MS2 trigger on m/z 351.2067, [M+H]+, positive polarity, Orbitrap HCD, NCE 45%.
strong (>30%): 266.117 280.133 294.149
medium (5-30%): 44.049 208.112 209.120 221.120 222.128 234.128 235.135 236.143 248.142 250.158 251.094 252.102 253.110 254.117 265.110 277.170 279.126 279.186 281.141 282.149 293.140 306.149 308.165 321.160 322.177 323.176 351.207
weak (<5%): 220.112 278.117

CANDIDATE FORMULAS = C22H26N2O2 (0.0 ppm), C9H25F3N8O3 (-2.1 ppm), C16H32Cl2N4 (-2.8 ppm), C19H27FN2O3 (-3.3 ppm); 16 CHNOPSFCl formulas within 5 ppm
FORMULA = C22H26N2O2
NP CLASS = Alkaloids > Tryptophan alkaloids
NAME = vinpocetine
SMILES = CCOC(=O)C1=CC2(CC)CCCN3CCc4c(n1c1ccccc41)C32
REPORTED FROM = Catharanthus roseus
